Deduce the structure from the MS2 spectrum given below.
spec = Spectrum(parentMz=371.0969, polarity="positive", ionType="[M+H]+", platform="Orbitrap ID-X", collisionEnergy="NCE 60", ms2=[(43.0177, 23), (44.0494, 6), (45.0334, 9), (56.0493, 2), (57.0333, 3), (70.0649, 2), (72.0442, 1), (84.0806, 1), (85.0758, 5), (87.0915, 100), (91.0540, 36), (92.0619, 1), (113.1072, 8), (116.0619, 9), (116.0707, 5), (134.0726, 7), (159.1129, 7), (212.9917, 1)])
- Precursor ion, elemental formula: C16H24BrN2O3+
- Dominant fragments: 87.0915 C4H11N2+; 45.0334 C2H5O+; 43.0177 C2H3O+
- Formula: C16H23BrN2O3
- What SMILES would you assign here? CC(O)C(=O)N1CCN(C(C)(CO)c2ccc(Br)cc2)CC1
